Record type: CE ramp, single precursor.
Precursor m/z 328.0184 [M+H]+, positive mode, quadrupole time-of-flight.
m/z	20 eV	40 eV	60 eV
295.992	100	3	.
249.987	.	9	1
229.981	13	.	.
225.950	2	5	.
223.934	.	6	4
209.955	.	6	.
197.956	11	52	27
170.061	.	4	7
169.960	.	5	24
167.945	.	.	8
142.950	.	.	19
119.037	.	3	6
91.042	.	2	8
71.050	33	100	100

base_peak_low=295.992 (C12H11BrNO3+); base_peak_high=71.050 (C4H7O+)
Fragmentation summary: 295.992 C12H11BrNO3+, 229.981 C8H9BrNO2+, 197.956 C7H5BrNO+, 169.960 C6H5BrN+, 71.050 C4H7O+
Write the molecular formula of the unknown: C13H14BrNO4
What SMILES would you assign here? COC(=O)c1ccc(Br)cc1NC(=O)C1CCCO1
